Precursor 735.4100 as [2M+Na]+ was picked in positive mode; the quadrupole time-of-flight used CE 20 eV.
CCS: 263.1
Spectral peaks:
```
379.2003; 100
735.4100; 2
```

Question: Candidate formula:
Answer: C21H28N2O3
